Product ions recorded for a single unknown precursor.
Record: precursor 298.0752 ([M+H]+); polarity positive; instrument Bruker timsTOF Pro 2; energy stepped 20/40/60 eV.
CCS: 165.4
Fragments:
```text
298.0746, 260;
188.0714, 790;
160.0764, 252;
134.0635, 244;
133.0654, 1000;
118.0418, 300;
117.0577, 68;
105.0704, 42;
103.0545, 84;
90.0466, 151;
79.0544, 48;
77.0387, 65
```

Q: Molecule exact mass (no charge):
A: 297.0671
Q: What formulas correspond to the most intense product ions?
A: 188.0714 C11H10NO2+; 160.0764 C10H10NO+; 117.0577 C8H7N+; 90.0466 C7H6+; 79.0544 C6H7+; 77.0387 C6H5+
Q: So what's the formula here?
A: C13H15NO5S
Q: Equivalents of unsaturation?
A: 7
Q: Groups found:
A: alcohol; methoxy; benzene ring
Q: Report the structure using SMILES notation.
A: COc1ccc(-c2nc(CS(=O)(=O)CCO)co2)cc1
